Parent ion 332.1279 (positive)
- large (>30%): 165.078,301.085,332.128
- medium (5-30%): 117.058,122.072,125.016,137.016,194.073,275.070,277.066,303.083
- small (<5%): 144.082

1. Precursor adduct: [M+H]+
2. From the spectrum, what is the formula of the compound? C16H18ClN5O
3. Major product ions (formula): 301.085 C15H14ClN4O+; 275.070 C13H12ClN4O+; 122.072 C6H8N3+
4. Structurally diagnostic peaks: 125.016 = chlorobenzyl
5. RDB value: 10
6. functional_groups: amide, tertiary amine, benzene ring, piperazine, aryl chloride
7. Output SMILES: CN1CCN(c2ccc(C(N)=O)nn2)CC1c1ccccc1Cl
8. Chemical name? 6-[3-(2-chlorophenyl)-4-methylpiperazin-1-yl]pyridazine-3-carboxamide
9. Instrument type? Bruker timsTOF Pro 2
10. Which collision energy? 20/40/60 eV combined
11. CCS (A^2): 177.3
